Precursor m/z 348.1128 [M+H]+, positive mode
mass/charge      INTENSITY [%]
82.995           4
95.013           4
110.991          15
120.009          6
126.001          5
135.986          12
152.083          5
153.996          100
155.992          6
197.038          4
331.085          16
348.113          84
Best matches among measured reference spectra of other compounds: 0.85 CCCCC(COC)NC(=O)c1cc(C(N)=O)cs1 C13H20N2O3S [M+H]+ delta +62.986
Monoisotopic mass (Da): 347.1052
From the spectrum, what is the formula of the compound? C15H17N5O3S
Formula, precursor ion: C15H18N5O3S+
Inferred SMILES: COc1ccnc(N2CCN(C(=O)c3cc(C(N)=O)cs3)CC2)n1
Which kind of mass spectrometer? Bruker timsTOF Pro 2
CE: 20/40/60 eV combined
Collision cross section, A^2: 173.5
